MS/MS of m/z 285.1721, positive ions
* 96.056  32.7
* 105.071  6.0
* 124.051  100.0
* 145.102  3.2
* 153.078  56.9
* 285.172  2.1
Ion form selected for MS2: [M+H]+. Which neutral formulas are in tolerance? C8H22ClFN8 (+2.9 ppm), C16H20N4O (+3.9 ppm), C8H24N6O3S (+6.2 ppm), C13H24N4OS (-7.9 ppm), C9H17FN10 (+9.3 ppm); 16 CHNOPSFCl formulas within 10 ppm. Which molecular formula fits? C16H20N4O. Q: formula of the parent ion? C16H21N4O+. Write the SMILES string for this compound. Cc1n[nH]c(CC(=O)N2CC(C)(C)C2c2ccccc2)n1. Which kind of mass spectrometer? Bruker timsTOF Pro 2. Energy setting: stepped 20/40/60 eV.
